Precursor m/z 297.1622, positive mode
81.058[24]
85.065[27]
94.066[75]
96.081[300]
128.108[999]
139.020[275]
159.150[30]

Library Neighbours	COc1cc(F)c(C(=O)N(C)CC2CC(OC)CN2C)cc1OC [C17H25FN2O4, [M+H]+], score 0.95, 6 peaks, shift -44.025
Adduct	[M+H]+
Formula	C15H21FN2O3
Smiles	COC1CC(CN(C)C(=O)c2ccc(F)cc2O)N(C)C1
Instrument	Bruker timsTOF Pro 2
Collision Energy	40 eV
